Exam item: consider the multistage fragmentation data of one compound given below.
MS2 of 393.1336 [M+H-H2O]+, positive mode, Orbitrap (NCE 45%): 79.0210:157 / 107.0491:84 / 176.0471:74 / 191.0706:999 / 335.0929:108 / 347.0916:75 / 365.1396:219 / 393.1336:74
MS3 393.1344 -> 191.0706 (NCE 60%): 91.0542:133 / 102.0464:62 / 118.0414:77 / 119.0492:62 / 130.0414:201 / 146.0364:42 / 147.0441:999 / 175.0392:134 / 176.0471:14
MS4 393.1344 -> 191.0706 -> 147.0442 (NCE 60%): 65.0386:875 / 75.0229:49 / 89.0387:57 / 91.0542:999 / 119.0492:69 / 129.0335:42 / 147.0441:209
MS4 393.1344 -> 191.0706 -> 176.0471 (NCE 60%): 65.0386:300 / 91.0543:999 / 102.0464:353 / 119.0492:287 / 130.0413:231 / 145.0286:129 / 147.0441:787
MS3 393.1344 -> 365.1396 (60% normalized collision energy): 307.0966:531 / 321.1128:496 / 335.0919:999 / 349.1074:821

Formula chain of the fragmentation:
C23H21O6+ -(C12H10O3)-> C11H11O3+ -(C2H4O)-> C9H7O2+
C23H21O6+ -(C12H10O3)-> C11H11O3+ -(CH3)-> C10H8O3+
C23H21O6+ -(CO)-> C22H21O5+
Neutral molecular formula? C23H22O7
What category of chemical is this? Rotenoids
2D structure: COc1cc2c(cc1OC)C1(O)C(=O)c3ccc4c(c3OC1CO2)C1C(O4)C1(C)C
Q: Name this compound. Sarcolobine
